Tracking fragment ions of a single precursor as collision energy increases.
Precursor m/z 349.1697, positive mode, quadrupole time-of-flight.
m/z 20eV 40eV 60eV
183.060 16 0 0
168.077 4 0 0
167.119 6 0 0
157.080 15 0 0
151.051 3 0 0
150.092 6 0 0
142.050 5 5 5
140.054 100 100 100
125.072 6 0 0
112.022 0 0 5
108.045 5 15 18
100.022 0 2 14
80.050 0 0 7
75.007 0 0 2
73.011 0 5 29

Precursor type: [M+H]+. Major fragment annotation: 183.060 C8H11N2OS+, 157.080 C7H13N2S+, 140.054 C7H10NS+, 108.045 C6H6NO+, 100.022 C4H6NS+. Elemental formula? C17H24N4O2S. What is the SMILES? c1(OC(C)C)ncccc1CNC(=O)NC(C)(C)c1ncc(C)s1. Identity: 3-[2-(5-methyl-1,3-thiazol-2-yl)propan-2-yl]-1-{[2-(propan-2-yloxy)pyridin-3-yl]methyl}urea.
